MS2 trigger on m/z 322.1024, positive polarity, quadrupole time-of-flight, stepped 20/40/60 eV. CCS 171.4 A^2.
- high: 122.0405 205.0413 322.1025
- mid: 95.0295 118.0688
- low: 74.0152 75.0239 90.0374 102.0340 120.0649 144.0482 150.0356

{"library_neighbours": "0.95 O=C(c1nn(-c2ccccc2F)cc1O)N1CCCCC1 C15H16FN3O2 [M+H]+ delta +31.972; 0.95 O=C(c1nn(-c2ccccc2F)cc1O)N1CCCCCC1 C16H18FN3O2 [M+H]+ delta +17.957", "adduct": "[M+H]+", "neutral_mass": "321.0947", "candidate_formulas": "C9H15F4N3O5 (+1.1 ppm), C15H16FN3O2S (+1.2 ppm), C8H21FN3O5PS (+8.6 ppm); 59 CHNOPSFCl formulas within 10 ppm", "formula": "C15H16FN3O2S", "fragments": "205.0413 C10H6FN2O2+; 118.0688 C5H12NS+; 95.0295 C6H4F+", "smiles": "O=C(c1nn(-c2ccccc2F)cc1O)N1CCCSCC1", "name": "1-(2-fluorophenyl)-3-(1,4-thiazepane-4-carbonyl)-1H-pyrazol-4-ol"}
